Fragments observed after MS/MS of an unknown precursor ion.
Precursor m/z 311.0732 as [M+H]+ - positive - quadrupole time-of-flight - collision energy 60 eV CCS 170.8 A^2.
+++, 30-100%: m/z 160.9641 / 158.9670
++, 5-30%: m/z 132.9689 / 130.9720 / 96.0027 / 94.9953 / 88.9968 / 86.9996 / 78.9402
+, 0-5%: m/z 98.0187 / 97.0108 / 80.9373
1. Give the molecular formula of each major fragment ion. 158.9670 C6H4ClOS+, 130.9720 C5H4ClS+, 98.0187 C5H6S+, 96.0027 C5H4S+, 94.9953 C5H3S+
2. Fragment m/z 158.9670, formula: C6H4ClOS+
3. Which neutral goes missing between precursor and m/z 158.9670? C7H12N4
4. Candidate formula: C13H15ClN4OS
5. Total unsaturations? 8
6. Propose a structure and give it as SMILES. Clc1c(C)csc1C(=O)NC1CC(Cn2ccnn2)C1
